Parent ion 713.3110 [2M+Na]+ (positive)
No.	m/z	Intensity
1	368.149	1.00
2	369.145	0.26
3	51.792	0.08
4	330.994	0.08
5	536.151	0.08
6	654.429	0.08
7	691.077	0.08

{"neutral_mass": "345.1623", "formula": "C17H23N5OS", "instrument": "Bruker timsTOF Pro 2", "collision_energy": "20 eV"}
